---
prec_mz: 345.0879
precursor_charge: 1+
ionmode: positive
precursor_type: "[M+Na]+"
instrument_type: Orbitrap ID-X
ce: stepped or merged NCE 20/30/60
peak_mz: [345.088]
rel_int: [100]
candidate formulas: C15H18N2O4S (-0.2 ppm), C13H12F2N6O2 (-0.9 ppm), C14H20ClFO5 (+1.1 ppm), C8H21ClFN4O4P (+4.3 ppm); 35 CHNOPSFCl formulas within 5 ppm
formula: C15H18N2O4S
